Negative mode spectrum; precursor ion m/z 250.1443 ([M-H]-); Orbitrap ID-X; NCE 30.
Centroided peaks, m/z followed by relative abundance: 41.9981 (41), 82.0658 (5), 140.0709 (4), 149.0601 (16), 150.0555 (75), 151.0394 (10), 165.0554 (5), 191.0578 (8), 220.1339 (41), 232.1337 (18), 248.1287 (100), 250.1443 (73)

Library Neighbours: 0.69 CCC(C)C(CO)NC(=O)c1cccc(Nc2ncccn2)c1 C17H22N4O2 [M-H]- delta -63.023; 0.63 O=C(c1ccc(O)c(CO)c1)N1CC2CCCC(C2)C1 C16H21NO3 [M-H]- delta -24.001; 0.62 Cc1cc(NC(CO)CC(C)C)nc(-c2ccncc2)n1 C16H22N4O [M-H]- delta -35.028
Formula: C14H21NO3
Fragments: 220.1339 C13H18NO2-, 150.0555 C8H8NO2-, 41.9981 CNO-
Neutral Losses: CH2O (formaldehyde) to 220.1339
Smiles: COc1cccc(C(=O)NC(CO)CC(C)C)c1
